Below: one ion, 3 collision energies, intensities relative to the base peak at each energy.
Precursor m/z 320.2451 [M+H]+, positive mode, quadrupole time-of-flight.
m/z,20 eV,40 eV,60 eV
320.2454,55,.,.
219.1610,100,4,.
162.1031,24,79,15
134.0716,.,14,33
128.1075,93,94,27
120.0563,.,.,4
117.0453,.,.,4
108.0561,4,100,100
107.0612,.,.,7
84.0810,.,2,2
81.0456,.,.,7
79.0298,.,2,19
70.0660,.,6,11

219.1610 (C12H19N4+) dominates at low energy and 108.0561 (C5H6N3+) at high energy.
Major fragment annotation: 219.1610 C12H19N4+, 162.1031 C9H12N3+, 134.0716 C7H8N3+, 128.1075 C7H14NO+, 108.0561 C5H6N3+, 79.0298 C4H3N2+, 70.0660 C4H8N+
Formula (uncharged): C17H29N5O
Propose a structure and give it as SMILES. CC1COCCN1CCN(C)C1CCN(c2cnccn2)CC1
Which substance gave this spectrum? N-methyl-N-[2-(3-methylmorpholin-4-yl)ethyl]-1-(pyrazin-2-yl)piperidin-4-amine
